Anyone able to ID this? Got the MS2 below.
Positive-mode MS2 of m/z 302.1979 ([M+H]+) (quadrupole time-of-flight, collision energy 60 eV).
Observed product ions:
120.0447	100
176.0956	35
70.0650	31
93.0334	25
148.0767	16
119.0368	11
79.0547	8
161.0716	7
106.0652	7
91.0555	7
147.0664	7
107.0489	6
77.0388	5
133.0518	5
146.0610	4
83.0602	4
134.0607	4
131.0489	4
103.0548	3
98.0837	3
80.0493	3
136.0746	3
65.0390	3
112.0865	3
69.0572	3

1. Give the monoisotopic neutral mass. 301.1903
2. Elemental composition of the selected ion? C16H24N5O+
3. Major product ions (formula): 148.0767 C9H10NO+; 120.0447 C7H6NO+; 93.0334 C6H5O+; 79.0547 C6H7+; 70.0650 C4H8N+
4. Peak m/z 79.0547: C6H7+
5. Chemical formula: C16H23N5O
6. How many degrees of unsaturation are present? 8
7. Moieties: phenol, tertiary amine, aniline nitrogen, benzene ring, piperazine
8. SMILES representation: CCc1nnc(CN2CCN(c3ccccc3O)CC2)n1C
9. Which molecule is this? 2-{4-[(5-ethyl-4-methyl-4H-1,2,4-triazol-3-yl)methyl]piperazin-1-yl}phenol
